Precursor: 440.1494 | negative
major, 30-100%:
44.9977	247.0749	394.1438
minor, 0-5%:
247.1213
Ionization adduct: [M+HCOO]-. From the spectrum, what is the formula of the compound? C21H22ClN5O. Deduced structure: C1c2nnc(Cc3ccccc3Cl)n2CCN1C(=O)NC(C)c1ccccc1. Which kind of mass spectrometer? Orbitrap ID-X. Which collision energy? NCE 20%.
